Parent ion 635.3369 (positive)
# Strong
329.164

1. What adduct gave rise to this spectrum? [2M+Na]+
2. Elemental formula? C17H23FN2O2
3. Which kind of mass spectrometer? Bruker timsTOF Pro 2
4. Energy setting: 40 eV
5. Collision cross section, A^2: 242.3
